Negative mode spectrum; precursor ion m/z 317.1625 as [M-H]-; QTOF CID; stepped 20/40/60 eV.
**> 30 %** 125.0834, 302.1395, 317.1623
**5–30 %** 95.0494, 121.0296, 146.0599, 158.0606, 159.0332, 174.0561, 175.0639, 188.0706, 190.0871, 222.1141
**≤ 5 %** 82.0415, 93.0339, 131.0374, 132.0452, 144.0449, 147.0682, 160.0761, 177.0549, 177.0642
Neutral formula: C16H22N4O3
Major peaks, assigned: 302.1395 C15H18N4O3-; 222.1141 C12H16NO3-; 190.0871 C11H12NO2-; 188.0706 C11H10NO2-; 158.0606 C10H8NO-; 125.0834 C5H9N4-; 121.0296 C7H5O2-; 95.0494 C6H7O-
Groups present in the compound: amide, methoxy, benzene ring
Translate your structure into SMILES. COc1ccc(OC)c(CCC(=O)N(C)Cc2nc(C)n[nH]2)c1
